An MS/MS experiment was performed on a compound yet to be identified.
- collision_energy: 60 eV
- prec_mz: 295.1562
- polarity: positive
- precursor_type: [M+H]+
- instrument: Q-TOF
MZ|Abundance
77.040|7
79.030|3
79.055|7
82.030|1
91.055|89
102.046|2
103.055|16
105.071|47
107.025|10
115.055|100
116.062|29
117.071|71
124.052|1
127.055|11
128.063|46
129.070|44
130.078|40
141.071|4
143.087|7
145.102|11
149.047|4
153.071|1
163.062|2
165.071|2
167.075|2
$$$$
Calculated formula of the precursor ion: C17H19N4O+. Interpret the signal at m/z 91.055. C7H7+. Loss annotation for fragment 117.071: C8H10N4O. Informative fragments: 91.055 = benzyl/tropylium. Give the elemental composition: C17H18N4O. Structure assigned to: 3-methyl-N-[(1,2,3,4-tetrahydronaphthalen-1-yl)methyl]-[1,2]oxazolo[5,4-d]pyrimidin-4-amine. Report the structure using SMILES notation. Cc1noc2ncnc(NCC3CCCc4ccccc43)c12.
